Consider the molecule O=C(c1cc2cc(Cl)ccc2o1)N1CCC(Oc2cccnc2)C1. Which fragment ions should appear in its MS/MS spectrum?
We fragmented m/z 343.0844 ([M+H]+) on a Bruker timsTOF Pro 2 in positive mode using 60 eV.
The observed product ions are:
small [up to 5%]: 68.051 [C4H6N+] 78.035 [C5H4N+] | large [over 30%]: 96.045 [C5H6NO+] 123.000 [C7H4Cl+] 178.990 [C9H4ClO2+]
Ion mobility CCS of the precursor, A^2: 185.9
